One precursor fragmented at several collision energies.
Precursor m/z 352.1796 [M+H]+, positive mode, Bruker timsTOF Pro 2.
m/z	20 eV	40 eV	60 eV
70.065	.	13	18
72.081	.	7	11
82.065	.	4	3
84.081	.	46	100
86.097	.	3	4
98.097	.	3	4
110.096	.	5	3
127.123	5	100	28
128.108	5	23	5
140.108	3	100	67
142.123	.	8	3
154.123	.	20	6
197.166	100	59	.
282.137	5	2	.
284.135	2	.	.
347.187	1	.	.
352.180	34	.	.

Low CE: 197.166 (C11H21N2O+) most intense. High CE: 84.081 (C5H10N+) most intense.
1. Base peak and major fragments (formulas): 197.166 C11H21N2O+; 154.123 C9H16NO+; 140.108 C8H14NO+; 128.108 C7H14NO+; 127.123 C7H15N2+; 84.081 C5H10N+; 72.081 C4H10N+; 70.065 C4H8N+
2. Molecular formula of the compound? C18H26ClN3O2
3. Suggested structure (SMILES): CCCC(=O)N1CCCN(C(C)C(=O)Nc2ccccc2Cl)CC1
4. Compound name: 2-(4-butanoyl-1,4-diazepan-1-yl)-N-(2-chlorophenyl)propanamide
